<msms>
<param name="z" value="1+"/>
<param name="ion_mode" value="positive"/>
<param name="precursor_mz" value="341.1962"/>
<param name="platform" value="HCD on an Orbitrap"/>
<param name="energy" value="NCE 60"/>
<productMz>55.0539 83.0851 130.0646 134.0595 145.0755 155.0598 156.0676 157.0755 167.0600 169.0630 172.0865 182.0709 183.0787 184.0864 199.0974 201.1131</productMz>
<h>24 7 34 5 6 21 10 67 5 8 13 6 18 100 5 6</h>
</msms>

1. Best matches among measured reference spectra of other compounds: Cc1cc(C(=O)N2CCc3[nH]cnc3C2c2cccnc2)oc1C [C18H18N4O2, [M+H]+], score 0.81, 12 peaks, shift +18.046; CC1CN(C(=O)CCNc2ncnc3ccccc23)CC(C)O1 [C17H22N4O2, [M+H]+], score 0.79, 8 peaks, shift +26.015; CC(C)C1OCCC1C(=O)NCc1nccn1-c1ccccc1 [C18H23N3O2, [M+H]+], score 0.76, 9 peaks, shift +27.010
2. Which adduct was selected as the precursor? [M+H]+
3. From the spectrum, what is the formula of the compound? C19H24N4O2
4. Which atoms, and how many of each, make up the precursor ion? C19H25N4O2+
5. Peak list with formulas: 184.0864 C11H10N3+; 183.0787 C11H9N3+; 172.0865 C10H10N3+; 169.0630 C10H7N3+; 157.0755 C10H9N2+; 156.0676 C10H8N2+; 155.0598 C10H7N2+; 55.0539 C4H7+
6. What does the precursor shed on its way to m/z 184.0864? C8H15NO2
7. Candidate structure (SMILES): O=C(COC1CCCCC1)N1CCc2[nH]cnc2C1c1cccnc1
